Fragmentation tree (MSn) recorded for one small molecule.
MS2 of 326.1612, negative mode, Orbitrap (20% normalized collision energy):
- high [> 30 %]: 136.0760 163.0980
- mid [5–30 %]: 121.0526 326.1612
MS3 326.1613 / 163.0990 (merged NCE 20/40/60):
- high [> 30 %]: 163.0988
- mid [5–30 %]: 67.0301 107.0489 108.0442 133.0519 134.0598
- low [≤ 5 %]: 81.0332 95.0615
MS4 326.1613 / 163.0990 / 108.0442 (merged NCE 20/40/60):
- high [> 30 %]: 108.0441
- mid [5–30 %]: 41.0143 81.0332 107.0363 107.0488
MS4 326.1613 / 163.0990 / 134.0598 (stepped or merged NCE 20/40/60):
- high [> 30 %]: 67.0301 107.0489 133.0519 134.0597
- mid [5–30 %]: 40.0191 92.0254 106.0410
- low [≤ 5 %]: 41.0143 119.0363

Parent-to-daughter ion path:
C17H20N5O2-, minus C9H9NO2 gives C8H11N4-, minus C4H7 gives C4H4N4-
C17H20N5O2-, minus C9H9NO2 gives C8H11N4-, minus C2H5 gives C6H6N4-
Which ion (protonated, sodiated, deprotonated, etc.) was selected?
[M-H]-
So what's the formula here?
C17H21N5O2
Structure, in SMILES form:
COc1ccc(C)cc1NC(=O)Nc1cnc(N2CCCC2)nc1
